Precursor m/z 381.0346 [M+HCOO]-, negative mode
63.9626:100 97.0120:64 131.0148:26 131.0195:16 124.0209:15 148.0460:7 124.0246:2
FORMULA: C12H17ClN2O3S2
RDBE: 5
SMILES: c1cc(CCNC(=O)NC2CCCS(=O)(=O)C2)sc1Cl
INSTRUMENT: Bruker timsTOF Pro 2
COLLISION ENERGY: 60 eV
CCS: 188.6
